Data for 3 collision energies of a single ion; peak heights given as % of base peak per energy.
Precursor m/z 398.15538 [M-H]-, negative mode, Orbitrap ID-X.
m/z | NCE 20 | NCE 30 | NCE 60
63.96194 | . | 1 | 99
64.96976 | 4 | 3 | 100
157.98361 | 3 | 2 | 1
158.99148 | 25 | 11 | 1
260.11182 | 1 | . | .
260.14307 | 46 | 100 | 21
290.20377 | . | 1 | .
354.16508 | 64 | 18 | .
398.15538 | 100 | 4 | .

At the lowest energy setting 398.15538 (C18H25FN3O4S-) is the base peak; at the highest, 64.96976 (HO2S-) is.
Write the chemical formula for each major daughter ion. 354.16508 C17H25FN3O2S-; 260.14307 C11H22N3O2S-; 64.96976 HO2S-; 63.96194 O2S-. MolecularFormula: C18H26FN3O4S. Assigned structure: S(=O)(=O)(c1cc(F)cc(C(=O)O)c1)N1CCN(CC2CCCCN2C)CC1.
